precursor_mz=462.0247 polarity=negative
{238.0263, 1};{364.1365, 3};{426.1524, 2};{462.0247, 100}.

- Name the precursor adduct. [M-H]-
- Formula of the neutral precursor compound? C21H12F3NO6S
- Looking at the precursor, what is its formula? C21H11F3NO6S-
- Assigned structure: c1(O)c(O)c(S(=O)(=O)Nc2ccc(C(F)(F)F)cc2)cc2c1C(=O)c1ccccc1C2=O
- Instrument: Orbitrap ID-X
- CE: NCE 20%
